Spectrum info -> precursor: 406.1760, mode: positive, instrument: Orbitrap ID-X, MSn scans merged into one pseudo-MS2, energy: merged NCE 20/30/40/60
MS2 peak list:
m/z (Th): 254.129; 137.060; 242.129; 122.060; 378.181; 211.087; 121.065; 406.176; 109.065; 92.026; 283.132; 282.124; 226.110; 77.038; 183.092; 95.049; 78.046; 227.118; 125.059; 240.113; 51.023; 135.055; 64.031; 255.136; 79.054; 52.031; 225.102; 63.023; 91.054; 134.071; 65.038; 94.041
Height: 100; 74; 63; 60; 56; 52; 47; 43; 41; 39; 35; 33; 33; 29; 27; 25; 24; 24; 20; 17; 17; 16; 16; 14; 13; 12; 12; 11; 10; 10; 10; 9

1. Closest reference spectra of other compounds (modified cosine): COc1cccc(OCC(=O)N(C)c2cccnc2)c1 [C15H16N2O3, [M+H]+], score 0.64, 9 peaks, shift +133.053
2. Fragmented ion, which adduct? [M+H]+
3. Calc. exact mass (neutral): 405.1689
4. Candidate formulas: C23H23N3O4 (-0.3 ppm), C14H29ClFN3O7 (+2.3 ppm), C17H29Cl2N5O2 (-2.7 ppm), C21H28NO5P (-4.4 ppm); 60 CHNOPSFCl formulas within 5 ppm
5. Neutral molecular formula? C23H23N3O4
6. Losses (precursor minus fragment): CO (carbon monoxide) to 378.181
7. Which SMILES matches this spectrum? COc1ccc(OCC(=O)Nc2c(C#N)c(C)c(C)n2-c2ccc(OC)cc2)cc1
